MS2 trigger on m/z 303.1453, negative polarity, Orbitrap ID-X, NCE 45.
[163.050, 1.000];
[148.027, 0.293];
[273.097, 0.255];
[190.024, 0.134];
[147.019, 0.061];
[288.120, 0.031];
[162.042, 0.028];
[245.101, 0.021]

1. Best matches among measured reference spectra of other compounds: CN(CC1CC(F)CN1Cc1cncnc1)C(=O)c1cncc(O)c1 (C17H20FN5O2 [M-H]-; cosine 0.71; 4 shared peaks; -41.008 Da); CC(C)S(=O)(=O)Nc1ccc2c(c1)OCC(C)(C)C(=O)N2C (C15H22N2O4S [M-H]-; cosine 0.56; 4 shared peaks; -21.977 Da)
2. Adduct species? [M-H]-
3. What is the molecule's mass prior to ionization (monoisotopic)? 304.1535
4. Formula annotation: C15H20N4O3
5. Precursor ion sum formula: C15H19N4O3-
6. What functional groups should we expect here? methoxy; aniline nitrogen; benzene ring
7. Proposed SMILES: COc1ccc(OC)c(Nc2nc(=O)c(C(C)(C)C)n[nH]2)c1
